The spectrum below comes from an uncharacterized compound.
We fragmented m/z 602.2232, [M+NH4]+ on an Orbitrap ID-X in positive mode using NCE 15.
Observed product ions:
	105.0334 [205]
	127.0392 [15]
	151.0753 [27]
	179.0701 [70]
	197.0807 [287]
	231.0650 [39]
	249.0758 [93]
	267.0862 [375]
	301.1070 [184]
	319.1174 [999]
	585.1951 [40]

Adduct [M+NH4]+ -> M = 602.2232 - 18.0338 = 584.1894 Da
Within 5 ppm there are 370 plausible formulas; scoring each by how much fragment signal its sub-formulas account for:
C30H32O12 0.0 ppm, 100%
C26H28F4N4O7 -0.1 ppm, 100%
C24H25FN10O7 +0.3 ppm, 100%
C28H34F2O9S +0.4 ppm, 100%
C25H29N8O7P -0.5 ppm, 100%
Tie-break: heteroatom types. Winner C30H32O12 (0.0 ppm, RDBE 15); runner-up C26H28F4N4O7 needs more element kinds.
Can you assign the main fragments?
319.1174 C17H19O6+, loss of C13H17NO6
301.1070 C17H17O5+, loss of C13H19NO7
267.0862 C13H15O6+, loss of C17H21NO6
249.0758 C13H13O5+, loss of C17H23NO7
197.0807 C10H13O4+, loss of C20H23NO8
179.0701 C10H11O3+, loss of C20H25NO9
105.0334 C7H5O+, loss of C23H31NO11; benzoyl
Structural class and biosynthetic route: Terpenoids / Monoterpenoids
Commonly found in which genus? Paeonia
Annotated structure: Benzoylalbiflorin (C30H32O12), CC12CC(O)C3CC1(OC1OC(COC(=O)c4ccccc4)C(O)C(O)C1O)C3(COC(=O)c1ccccc1)C(=O)O2
